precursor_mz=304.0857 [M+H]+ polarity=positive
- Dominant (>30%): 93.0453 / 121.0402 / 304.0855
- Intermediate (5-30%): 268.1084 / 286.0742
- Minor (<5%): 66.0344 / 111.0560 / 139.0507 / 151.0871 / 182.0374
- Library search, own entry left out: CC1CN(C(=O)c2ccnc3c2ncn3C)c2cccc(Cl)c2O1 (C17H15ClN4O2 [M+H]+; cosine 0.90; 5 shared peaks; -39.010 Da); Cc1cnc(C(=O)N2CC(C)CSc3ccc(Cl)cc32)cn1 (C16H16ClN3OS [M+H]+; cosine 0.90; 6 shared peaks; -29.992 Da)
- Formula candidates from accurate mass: C10H17ClF3N3S (+0.1 ppm), C15H14ClN3O2 (+3.2 ppm), C7H19Cl2N7S (-5.1 ppm), C12H18Cl2F3N (+5.2 ppm), C8H10F5N5O2 (+9.8 ppm); 49 CHNOPSFCl formulas within 10 ppm
- State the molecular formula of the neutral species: C15H14ClN3O2
- Major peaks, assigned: 286.0742 C15H13ClN3O+; 268.1084 C15H14N3O2+; 121.0402 C6H5N2O+; 93.0453 C5H5N2+
- Which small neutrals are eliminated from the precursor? H2O (water) to 286.0742; ClH (hydrogen chloride) to 268.1084
- Substructures: amide; benzene ring; aryl chloride
- Translate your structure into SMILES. Cc1cnc(C(=O)N2CC(C)Oc3c(Cl)cccc32)cn1
- So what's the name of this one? 8-chloro-2-methyl-4-(5-methylpyrazine-2-carbonyl)-3,4-dihydro-2H-1,4-benzoxazine
- Which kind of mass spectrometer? Bruker timsTOF Pro 2
- CE: 20 eV
- Collision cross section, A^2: 168.8
